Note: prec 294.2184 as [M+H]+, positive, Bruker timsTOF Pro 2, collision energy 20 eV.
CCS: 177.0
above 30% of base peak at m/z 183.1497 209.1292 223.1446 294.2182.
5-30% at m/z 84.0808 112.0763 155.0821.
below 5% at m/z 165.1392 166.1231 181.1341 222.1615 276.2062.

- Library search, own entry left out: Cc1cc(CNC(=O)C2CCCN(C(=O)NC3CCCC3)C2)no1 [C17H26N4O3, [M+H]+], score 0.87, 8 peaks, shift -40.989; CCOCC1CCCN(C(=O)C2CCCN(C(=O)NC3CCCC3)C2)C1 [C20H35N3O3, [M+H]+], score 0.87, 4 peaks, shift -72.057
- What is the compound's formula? C16H27N3O2
- Ion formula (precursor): C16H28N3O2+
- Can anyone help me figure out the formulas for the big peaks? 223.1446 C12H19N2O2+, 209.1292 C11H17N2O2+, 183.1497 C10H19N2O+, 155.0821 C7H11N2O2+, 112.0763 C6H10NO+
- What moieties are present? amide, urea, piperidine
- Structural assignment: O=C(NCC1CC1)C1CCCN(C(=O)NCC2CCC2)C1
- Identify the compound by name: N1-(cyclobutylmethyl)-N3-(cyclopropylmethyl)piperidine-1,3-dicarboxamide
